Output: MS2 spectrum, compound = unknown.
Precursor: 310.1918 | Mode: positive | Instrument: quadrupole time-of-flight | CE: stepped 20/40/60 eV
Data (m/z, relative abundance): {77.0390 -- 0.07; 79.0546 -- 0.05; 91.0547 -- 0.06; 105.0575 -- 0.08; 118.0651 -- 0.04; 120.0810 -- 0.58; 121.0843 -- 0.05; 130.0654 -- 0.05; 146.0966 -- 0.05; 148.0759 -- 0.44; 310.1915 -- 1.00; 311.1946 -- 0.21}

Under [M+H]+, neutral M equals 310.1918 - 1.0073 = 309.1845 Da.
The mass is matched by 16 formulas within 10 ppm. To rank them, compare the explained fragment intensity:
C19H23N3O +1.3 ppm, 85%
C16H24FN3O2 -2.4 ppm, 85%
C17H28NO2P -4.0 ppm, 85%
C16H27N3OS -9.6 ppm, 85%
Candidate C19H23N3O preferred (+1.3 ppm, RDBE 10); candidates such as C16H24FN3O2 achieve the same coverage only with more heteroatom kinds.
Annotated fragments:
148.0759 C9H10NO+, loss of C10H14N2
146.0966 C10H12N+, loss of C9H12N2O
120.0810 C8H10N+, loss of C11H14N2O
105.0575 C7H7N+, loss of C12H17N2O
91.0547 C7H7+, loss of C12H17N3O
79.0546 C6H7+, loss of C13H17N3O
77.0390 C6H5+, loss of C13H19N3O; phenyl
Best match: CN(C)c1cccc(C(=O)N2CCC(c3ccncc3)CC2)c1 [C19H23N3O]
